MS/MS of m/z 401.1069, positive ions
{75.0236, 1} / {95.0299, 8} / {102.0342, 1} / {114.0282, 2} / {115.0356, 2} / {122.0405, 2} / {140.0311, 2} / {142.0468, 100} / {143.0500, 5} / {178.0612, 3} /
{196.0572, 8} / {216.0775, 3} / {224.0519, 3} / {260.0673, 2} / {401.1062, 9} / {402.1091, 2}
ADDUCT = [M+H]+
NEUTRAL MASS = 400.0983
CANDIDATE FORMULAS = C19H14F2N4O4 (+3.3 ppm), C10H24F3N4O3PS2 (+4.2 ppm), C25H18FO2P (-8.1 ppm); 206 CHNOPSFCl formulas within 10 ppm
FORMULA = C19H14F2N4O4
PRECURSOR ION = C19H15F2N4O4+
FRAGMENTS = 224.0519 C11H8F2NO2+; 196.0572 C10H8F2NO+; 178.0612 C8H8N3O2+; 142.0468 C7H6F2N+
SMILES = c1(-c2noc(=O)[nH]2)ccc(NC(=O)C2CC(=O)N(c3ccc(F)cc3F)C2)cc1
INSTRUMENT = Bruker timsTOF Pro 2
COLLISION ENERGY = stepped 20/40/60 eV
CCS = 204.6
